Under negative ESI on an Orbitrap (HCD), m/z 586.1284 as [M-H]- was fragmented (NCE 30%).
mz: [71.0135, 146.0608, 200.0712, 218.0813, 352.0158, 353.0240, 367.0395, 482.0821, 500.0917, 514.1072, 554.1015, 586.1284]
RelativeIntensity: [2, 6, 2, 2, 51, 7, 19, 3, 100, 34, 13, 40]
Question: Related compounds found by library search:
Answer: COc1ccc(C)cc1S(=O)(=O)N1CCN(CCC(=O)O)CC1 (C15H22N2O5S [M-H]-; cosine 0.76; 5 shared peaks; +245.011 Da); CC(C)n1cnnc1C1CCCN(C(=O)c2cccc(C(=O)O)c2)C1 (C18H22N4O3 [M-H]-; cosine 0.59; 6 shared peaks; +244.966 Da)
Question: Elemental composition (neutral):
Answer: C32H27Cl2N3O4
Question: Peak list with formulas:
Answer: 514.1072 C29H22Cl2N3O2-, 500.0917 C28H20Cl2N3O2-, 146.0608 C9H8NO-
Question: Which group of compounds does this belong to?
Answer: Pyrazoles
Question: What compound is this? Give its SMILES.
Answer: c1(OC)ccc2cc(-c3cc(-c4cc(Cl)cc(Cl)c4)nn3C(C)c3ccc(C(=O)NCCC(=O)O)cc3)ccc2c1
